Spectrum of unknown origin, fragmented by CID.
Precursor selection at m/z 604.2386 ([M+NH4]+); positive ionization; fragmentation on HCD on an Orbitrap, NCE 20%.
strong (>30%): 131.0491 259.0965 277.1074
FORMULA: C30H34O12
CLASS: Cinnamic acids and derivatives / Cinnamic acid esters
SMILES: CC1OC(OCC2OC(OC(=O)C=Cc3ccccc3)C(O)C(O)C2O)C(OC(=O)C=Cc2ccccc2)C(O)C1O
